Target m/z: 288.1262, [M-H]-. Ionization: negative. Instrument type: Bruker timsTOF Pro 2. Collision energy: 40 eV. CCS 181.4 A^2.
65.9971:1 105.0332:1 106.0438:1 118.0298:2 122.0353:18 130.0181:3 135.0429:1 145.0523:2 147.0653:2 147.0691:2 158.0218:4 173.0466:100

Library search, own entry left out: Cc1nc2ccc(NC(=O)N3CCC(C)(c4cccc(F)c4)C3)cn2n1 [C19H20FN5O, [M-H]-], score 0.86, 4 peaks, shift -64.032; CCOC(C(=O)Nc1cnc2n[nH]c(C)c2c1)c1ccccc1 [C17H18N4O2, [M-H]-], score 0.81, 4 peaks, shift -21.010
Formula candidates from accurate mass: C14H24FNS2 (+0.2 ppm), C14H16FN5O (-1.4 ppm), C8H21ClFN5O3 (+6.2 ppm); 20 CHNOPSFCl formulas within 10 ppm
What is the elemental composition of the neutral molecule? C14H16FN5O
What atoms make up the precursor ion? C14H15FN5O-
For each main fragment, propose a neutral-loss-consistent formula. 173.0466 C8H5N4O-, 158.0218 C7H2N4O-
Structure, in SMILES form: Cc1nc2ccc(NC(=O)N3CC(F)(C4CC4)C3)cn2n1
